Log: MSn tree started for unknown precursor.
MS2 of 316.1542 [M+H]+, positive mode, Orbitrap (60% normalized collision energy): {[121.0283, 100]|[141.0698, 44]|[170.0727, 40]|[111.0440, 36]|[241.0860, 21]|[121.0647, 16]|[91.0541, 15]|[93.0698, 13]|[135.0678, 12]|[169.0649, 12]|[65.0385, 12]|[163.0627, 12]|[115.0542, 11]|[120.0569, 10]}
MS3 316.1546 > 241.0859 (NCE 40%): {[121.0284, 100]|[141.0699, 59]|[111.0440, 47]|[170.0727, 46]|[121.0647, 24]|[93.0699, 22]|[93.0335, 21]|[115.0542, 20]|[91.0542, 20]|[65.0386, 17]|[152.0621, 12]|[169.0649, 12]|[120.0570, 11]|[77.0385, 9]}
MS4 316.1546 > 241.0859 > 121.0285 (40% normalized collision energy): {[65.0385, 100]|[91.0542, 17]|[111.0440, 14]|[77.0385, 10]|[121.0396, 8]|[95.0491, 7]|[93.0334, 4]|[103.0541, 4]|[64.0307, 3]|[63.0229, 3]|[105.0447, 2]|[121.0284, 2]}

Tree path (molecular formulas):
C18H22NO4+ -(C3H9NO)-> C15H13O3+ -(C8H8O)-> C7H5O2+
Composition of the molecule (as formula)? C18H21NO4. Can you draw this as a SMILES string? COCCNC(=O)c1cccc(OCCOc2ccccc2)c1.
